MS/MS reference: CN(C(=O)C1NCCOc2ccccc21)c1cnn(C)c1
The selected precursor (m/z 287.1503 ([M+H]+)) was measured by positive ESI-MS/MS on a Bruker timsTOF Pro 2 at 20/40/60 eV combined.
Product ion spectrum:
+++, over 30%: [148.0765 [C9H10NO+]]
++, 5 to 30%: [131.0503 [C9H7O+], 244.1086 [C13H14N3O2+]]
+, up to 5%: [287.1514 [C15H19N4O2+], 140.0825 [C6H10N3O+], 91.0547 [C7H7+], 103.0548 [C8H7+], 121.0661 [C8H9O+], 120.0451 [C7H6NO+], 77.0390 [C6H5+]]
